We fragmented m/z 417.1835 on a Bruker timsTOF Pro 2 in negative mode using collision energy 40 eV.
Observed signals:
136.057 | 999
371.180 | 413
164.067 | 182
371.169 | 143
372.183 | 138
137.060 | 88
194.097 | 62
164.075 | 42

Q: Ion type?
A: [M+HCOO]-
Q: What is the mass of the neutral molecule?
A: 372.1849
Q: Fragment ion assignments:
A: 371.180 C21H24FN2O3-, 136.057 C8H7FN-
Q: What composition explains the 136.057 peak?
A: C8H7FN-
Q: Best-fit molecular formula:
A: C21H25FN2O3
Q: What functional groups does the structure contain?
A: amide, methoxy, tertiary amine, benzene ring, morpholine, aryl fluoride
Q: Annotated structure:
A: COCc1cccc(C(=O)NCC(c2ccc(F)cc2)N2CCOCC2)c1
Q: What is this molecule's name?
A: N-[2-(4-fluorophenyl)-2-(morpholin-4-yl)ethyl]-3-(methoxymethyl)benzamide
